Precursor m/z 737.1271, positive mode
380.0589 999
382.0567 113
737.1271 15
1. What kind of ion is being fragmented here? [2M+Na]+
2. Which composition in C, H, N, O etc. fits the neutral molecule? C15H14ClF2N3O3
3. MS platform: Bruker timsTOF Pro 2
4. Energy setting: 20 eV
5. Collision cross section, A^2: 258.9
